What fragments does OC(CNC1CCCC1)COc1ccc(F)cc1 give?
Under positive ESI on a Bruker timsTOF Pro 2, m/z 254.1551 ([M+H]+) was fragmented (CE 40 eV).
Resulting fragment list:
- LARGE [>30%]: 95.030 [C6H4F+], 97.045 [C6H6F+], 103.055, 123.061 [C8H8F+], 125.040 [C7H6FO+]
- MEDIUM [5-30%]: 74.061 [C3H8NO+], 77.039 [C6H5+], 98.097 [C6H12N+], 113.040 [C6H6FO+], 151.057 [C9H8FO+]
- SMALL [<5%]: 75.024, 109.046 [C7H6F+], 112.032 [C6H5FO+], 133.045 [C9H6F+], 139.056 [C8H8FO+], 186.093 [C9H13FNO2+]
